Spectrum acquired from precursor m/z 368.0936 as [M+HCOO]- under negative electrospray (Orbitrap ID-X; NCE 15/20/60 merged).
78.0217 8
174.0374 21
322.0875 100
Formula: C15H13N7S
Precursor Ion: C16H14N7O2S-
Fragments: 322.0875 C15H12N7S-
Neutral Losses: CH2O2 (formic acid from the adduct) to 322.0875
Groups: benzene ring; thiazole
Smiles: c1ccc(-c2csc(CCNc3ccc4nnnn4n3)n2)cc1
